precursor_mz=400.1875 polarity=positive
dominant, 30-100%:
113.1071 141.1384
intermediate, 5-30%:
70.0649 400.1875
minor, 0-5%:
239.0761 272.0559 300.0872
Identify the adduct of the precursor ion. [M+H]+. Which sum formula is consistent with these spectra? C22H29N3S2. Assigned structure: CCSc1ccc2c(c1)N(CCCN1CCN(C)CC1)c1ccccc1S2. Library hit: thiethylperazine. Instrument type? Orbitrap ID-X. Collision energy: NCE 30.
